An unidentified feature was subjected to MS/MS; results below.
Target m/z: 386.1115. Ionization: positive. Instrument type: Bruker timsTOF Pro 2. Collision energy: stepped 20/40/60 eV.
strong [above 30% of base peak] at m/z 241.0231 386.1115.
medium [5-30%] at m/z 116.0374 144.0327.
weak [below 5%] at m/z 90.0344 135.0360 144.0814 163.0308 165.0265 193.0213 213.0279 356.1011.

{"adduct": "[M+H]+", "neutral_mass": "385.1038", "formula": "C20H14F3N3O2", "rdbe": "14", "smiles": "O=C(c1ccc(-c2noc(C(F)(F)F)n2)cc1)N1CC2(CC2)c2ccccc21"}
